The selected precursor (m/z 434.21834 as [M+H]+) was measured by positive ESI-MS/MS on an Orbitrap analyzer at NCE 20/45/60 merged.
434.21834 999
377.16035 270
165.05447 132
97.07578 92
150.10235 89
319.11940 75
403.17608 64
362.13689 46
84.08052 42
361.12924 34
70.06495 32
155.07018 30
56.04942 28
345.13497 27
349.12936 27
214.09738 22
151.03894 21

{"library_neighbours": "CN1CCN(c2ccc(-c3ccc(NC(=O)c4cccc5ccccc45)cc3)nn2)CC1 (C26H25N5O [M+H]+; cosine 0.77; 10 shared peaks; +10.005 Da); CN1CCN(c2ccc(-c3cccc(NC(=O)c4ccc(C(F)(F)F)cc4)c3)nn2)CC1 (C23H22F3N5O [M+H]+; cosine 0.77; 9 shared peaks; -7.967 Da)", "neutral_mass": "433.2114", "candidate_formulas": "C24H27N5O3 (-0.8 ppm), C23H35Cl2F2N (-0.9 ppm), C18H32ClN5O5 (+4.3 ppm); 56 CHNOPSFCl formulas within 5 ppm", "formula": "C24H27N5O3", "fragments": "377.16035 C21H21N4O3+, 165.05447 C9H9O3+, 97.07578 C5H9N2+", "smiles": "COc1cc(OC)cc(C(=O)Nc2ccc(-c3ccc(N4CCN(C)CC4)nn3)cc2)c1"}
